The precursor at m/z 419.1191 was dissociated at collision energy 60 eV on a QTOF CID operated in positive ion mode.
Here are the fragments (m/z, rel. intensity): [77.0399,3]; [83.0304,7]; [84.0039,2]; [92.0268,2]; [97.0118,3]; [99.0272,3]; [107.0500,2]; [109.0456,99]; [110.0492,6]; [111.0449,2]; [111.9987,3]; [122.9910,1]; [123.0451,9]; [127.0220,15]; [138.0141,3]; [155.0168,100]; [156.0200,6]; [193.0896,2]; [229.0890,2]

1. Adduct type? [M+H]+
2. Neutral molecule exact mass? 418.1111
3. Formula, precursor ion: C19H20FN4O4S+
4. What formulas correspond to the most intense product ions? 109.0456 C7H6F+
5. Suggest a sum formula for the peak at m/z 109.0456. C7H6F+
6. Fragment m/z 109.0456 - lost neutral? C12H14N4O4S
7. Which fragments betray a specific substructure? 109.0456 = fluorobenzyl
8. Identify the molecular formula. C19H19FN4O4S
9. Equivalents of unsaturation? 12
10. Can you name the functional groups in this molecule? amide, methoxy, benzene ring, aryl fluoride
11. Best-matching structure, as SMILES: O=C(CCS(=O)(=O)c1ccc(OC)cc1)Nc1ncn(Cc2cccc(F)c2)n1
